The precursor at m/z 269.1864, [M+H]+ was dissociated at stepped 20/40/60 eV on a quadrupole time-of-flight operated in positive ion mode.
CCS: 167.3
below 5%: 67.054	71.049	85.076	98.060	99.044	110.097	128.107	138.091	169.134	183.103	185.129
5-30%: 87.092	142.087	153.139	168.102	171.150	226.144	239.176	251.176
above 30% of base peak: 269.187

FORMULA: C14H24N2O3
FRAGMENTS: 251.176 C14H23N2O2+; 239.176 C13H23N2O2+; 226.144 C12H20NO3+; 171.150 C9H19N2O+; 168.102 C9H14NO2+; 153.139 C9H17N2+; 142.087 C7H12NO2+; 87.092 C4H11N2+
NEUTRAL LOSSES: H2O (water) to 251.176; CH2O (formaldehyde) to 239.176
SMILES: O=C(C1CCOC1)N1CCN(C2CCCC2O)CC1
